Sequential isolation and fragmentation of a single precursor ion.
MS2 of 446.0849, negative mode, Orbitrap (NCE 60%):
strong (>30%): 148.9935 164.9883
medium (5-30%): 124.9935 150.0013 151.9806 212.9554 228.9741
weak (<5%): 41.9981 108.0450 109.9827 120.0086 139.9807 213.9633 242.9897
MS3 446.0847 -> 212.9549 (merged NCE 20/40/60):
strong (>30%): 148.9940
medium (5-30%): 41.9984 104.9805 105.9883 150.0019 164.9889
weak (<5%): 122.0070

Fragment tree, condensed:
C20H20N3O5S2- -(C13H17N2O2)-> C7H3NO3S2-
Q: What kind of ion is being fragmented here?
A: [M-H]-
Q: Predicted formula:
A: C20H21N3O5S2
Q: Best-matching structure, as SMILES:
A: COc1cccc(NC(=O)C2CCN(S(=O)(=O)c3ccc4[nH]c(=O)sc4c3)CC2)c1
